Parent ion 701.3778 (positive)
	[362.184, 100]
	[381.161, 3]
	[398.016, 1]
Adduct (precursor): [2M+Na]+. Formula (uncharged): C20H25N3O2. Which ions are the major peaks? 362.184 C20H25N3NaO2+. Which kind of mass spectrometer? Bruker timsTOF Pro 2. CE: 60 eV. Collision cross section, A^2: 268.8.
